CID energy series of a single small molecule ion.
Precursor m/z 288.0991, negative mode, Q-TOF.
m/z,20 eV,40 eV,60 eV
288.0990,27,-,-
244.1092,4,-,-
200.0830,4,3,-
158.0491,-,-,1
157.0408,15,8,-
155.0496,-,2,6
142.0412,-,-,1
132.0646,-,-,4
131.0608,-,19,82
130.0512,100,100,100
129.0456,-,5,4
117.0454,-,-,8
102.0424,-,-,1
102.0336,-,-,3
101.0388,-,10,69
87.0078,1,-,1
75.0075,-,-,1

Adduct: [M-H]-
Identify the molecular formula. C14H15N3O4
Top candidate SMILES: O=C(O)C1CN(C(=O)Cc2n[nH]c3ccccc23)CCO1
